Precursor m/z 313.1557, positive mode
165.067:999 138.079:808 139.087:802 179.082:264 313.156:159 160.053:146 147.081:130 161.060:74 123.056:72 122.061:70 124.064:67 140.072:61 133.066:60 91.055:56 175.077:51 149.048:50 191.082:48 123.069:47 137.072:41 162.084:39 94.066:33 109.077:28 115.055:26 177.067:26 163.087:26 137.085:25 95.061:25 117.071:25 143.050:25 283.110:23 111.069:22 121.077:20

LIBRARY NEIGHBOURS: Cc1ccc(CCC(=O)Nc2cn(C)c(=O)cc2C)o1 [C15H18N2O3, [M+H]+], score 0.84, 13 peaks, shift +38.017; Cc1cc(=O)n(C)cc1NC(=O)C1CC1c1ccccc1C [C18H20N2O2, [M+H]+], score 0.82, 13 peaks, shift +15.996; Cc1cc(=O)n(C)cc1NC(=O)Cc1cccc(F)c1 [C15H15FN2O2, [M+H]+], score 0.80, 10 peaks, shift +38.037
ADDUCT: [M+H]+
CANDIDATE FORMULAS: C16H25O4P (-2.0 ppm), C18H20N2O3 (+3.3 ppm), C13H26FO5P (-5.7 ppm), C13H21ClN6O (+6.0 ppm), C13H20F4N2O2 (+7.5 ppm); 37 CHNOPSFCl formulas within 10 ppm
FORMULA: C18H20N2O3
PRECURSOR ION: C18H21N2O3+
RDBE: 10
GROUPS: amide; methoxy; benzene ring; pyridine
SMILES: COc1ccccc1C1CC1C(=O)Nc1cn(C)c(=O)cc1C
NAME: N-(1,4-dimethyl-6-oxo-1,6-dihydropyridin-3-yl)-2-(2-methoxyphenyl)cyclopropane-1-carboxamide
INSTRUMENT: Bruker timsTOF Pro 2
COLLISION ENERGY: 40 eV
CCS: 181.5
